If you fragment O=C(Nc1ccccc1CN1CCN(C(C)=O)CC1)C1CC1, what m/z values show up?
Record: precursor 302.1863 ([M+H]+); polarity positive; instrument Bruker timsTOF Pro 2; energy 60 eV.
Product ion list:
**Strong, over 30%** 106.0656 [C7H8N+]
**Medium, 5 to 30%** 77.0393 [C6H5+], 128.0501 [C9H6N+], 132.0448 [C8H6NO+]
**Weak, up to 5%** 79.0547 [C6H7+], 104.0499 [C7H6N+], 117.0576 [C8H7N+], 118.0657 [C8H8N+], 130.0657 [C9H8N+], 131.0737 [C9H9N+], 146.0608 [C9H8NO+]
